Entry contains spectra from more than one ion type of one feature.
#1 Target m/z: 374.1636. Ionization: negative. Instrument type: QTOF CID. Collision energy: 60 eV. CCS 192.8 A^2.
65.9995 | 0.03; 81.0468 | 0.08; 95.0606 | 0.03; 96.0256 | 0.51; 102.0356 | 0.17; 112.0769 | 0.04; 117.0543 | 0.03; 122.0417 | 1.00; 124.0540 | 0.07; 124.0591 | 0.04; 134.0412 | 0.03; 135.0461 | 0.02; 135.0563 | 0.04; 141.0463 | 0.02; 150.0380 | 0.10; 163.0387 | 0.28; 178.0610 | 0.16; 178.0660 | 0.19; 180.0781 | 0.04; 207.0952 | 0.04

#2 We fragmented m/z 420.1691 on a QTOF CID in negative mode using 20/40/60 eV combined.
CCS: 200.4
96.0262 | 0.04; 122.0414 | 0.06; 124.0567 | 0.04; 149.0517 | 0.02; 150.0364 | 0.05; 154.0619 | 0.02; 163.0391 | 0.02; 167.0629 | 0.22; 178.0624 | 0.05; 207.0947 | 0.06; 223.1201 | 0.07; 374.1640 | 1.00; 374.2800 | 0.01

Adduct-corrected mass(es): 375.1709 from 374.1636 as [M-H]-, 375.1709 from 420.1691 as [M+HCOO]-.
Formula	C18H22FN5O3
Fragments	from the [M-H]- precursor, 207.0952 C11H12FN2O-, 178.0610 C8H8N3O2-, 150.0380 C8H5FNO-, 122.0417 C7H5FN-, 96.0256 C5H3FN-
Smiles	Cn1c(N2CCC(NC(=O)CCc3cncc(F)c3)C2)cc(=O)n(C)c1=O
